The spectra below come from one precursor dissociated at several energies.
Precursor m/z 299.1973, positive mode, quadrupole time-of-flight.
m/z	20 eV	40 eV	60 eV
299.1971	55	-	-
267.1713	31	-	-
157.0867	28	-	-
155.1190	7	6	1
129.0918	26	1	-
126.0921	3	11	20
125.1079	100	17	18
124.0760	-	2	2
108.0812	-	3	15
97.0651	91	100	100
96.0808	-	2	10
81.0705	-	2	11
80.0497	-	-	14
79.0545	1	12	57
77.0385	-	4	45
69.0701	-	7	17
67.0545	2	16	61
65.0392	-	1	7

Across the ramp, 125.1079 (C7H13N2+) is the base peak at the low end and 97.0651 (C6H9O+) at the high end.
- How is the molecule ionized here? [M+H]+
- Peak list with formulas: 267.1713 C14H23N2O3+; 157.0867 C8H13O3+; 129.0918 C7H13O2+; 126.0921 C7H12NO+; 125.1079 C7H13N2+; 108.0812 C7H10N+; 97.0651 C6H9O+; 81.0705 C6H9+
- Composition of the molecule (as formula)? C15H26N2O4
- Top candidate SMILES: COCC1(C(=O)N2CCCC(CC(N)=O)C2)CCOCC1
